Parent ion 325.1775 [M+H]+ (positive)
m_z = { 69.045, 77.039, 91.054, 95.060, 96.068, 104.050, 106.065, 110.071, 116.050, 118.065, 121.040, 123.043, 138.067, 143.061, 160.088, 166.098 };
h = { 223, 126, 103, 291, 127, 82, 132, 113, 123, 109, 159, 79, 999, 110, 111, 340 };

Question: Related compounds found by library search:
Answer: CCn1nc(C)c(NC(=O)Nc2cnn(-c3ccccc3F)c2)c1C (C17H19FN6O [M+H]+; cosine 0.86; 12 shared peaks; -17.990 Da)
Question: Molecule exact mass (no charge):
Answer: 324.1699
Question: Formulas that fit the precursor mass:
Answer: C14H29FN2OS2 (-1.0 ppm), C17H20N6O (+1.1 ppm), C16H24F4O2 (-3.1 ppm), C11H22F2N6O3 (-5.9 ppm), C14H24N6OS (-9.3 ppm); 33 CHNOPSFCl formulas within 10 ppm
Question: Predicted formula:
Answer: C17H20N6O
Question: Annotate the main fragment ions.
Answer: 166.098 C8H12N3O+, 138.067 C6H8N3O+, 121.040 C6H5N2O+, 95.060 C5H7N2+, 69.045 C3H5N2+
Question: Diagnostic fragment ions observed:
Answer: 77.039 = phenyl
Question: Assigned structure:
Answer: c1(C)c(NC(=O)Nc2ccn(-c3ccccc3)n2)c(C)nn1CC
Question: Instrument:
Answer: Bruker timsTOF Pro 2
Question: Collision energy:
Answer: 60 eV
Question: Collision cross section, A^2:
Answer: 183.4
